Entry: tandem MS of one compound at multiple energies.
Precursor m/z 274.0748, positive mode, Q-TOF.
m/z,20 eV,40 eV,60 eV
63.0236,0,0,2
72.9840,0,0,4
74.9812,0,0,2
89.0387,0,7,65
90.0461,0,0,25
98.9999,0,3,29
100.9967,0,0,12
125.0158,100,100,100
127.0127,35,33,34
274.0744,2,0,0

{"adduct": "[M+H]+", "formula": "C14H12ClN3O", "smiles": "Cc1nn(Cc2ccc(Cl)cc2)c(=O)c(C#N)c1C"}
